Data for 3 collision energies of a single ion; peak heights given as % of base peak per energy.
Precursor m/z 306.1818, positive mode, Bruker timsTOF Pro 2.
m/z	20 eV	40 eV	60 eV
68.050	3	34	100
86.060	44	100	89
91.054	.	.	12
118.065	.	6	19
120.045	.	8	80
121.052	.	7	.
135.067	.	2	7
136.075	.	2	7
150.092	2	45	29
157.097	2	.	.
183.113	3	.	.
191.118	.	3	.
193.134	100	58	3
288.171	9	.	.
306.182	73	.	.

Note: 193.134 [C11H17N2O+] is the top peak at low CE, replaced by 68.050 [C4H6N+] once the energy is high.
Q: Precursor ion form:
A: [M+H]+
Q: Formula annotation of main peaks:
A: 193.134 C11H17N2O+; 150.092 C9H12NO+; 120.045 C7H6NO+; 118.065 C8H8N+; 91.054 C7H7+; 86.060 C4H8NO+; 68.050 C4H6N+
Q: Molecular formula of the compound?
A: C16H23N3O3
Q: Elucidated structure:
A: COc1ccccc1N1CCN(C(=O)C2CC(O)CN2)CC1
